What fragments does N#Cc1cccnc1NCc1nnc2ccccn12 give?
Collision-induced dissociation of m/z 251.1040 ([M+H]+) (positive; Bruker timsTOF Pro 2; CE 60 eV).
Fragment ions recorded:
76.019 26.4
78.034 65.2
93.045 42.0
103.029 100.0
105.045 33.1
120.056 19.2
132.056 35.3
